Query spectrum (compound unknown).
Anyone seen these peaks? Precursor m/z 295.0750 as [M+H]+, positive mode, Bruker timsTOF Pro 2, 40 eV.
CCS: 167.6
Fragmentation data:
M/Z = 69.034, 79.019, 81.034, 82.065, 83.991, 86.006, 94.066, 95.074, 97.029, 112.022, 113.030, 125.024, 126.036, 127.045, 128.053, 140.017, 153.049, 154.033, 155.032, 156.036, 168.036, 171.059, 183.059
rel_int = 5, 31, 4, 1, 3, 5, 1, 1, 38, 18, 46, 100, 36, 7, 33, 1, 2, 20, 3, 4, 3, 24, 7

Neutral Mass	294.0674
Precursor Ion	C13H15N2O4S+
Fragments	125.024 C6H5O3+; 113.030 C5H7NS+; 97.029 C5H5O2+
Formula	C13H14N2O4S
Rdbe	8
Groups	carboxylic acid; amide; furan; thiazole
Smiles	C(C)(C)c1ncc(C(=O)NCc2ccc(C(=O)O)o2)s1
